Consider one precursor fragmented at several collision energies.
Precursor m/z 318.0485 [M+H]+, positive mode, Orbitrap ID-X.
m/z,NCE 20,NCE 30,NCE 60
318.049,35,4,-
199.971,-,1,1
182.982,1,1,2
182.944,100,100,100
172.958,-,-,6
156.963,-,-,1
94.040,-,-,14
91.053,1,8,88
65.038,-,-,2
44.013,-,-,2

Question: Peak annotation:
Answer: 182.944 C7H4BrO+
Question: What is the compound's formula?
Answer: C16H16BrNO
Question: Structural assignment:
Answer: O=C(NCCCc1ccccc1)c1ccccc1Br
